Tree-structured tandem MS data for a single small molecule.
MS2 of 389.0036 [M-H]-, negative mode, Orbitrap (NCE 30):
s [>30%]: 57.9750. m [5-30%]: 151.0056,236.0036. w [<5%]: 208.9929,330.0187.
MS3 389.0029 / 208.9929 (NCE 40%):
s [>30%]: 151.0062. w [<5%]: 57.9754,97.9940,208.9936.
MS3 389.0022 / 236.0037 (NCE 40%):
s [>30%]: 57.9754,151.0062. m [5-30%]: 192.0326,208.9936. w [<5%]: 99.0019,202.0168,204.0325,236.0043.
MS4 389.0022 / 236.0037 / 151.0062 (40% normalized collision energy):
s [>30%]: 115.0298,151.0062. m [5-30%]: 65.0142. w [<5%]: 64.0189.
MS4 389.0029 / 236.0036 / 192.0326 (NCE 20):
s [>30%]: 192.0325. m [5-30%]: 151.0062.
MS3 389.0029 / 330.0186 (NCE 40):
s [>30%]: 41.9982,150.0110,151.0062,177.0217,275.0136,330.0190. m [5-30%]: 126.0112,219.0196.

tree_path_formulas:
C17H11Cl2N4OS-, minus CHNS gives C16H10Cl2N3O-
{"formula": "C17H12Cl2N4OS", "smiles": "O=C1CN2NC(=S)N(c3ccc(Cl)cc3)C2=CN1c1ccc(Cl)cc1"}
